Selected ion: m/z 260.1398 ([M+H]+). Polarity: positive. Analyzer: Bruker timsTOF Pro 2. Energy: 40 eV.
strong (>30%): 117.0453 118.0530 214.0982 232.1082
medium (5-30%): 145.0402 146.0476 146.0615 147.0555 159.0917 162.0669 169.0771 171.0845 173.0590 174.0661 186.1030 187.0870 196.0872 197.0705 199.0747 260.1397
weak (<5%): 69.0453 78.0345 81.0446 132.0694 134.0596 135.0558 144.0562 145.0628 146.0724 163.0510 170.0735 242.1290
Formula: C14H17N3O2
Name: N-(2-cyclobutyl-2-hydroxyethyl)imidazo[1,2-a]pyridine-6-carboxamide
Smiles: O=C(NCC(O)C1CCC1)c1ccc2nccn2c1
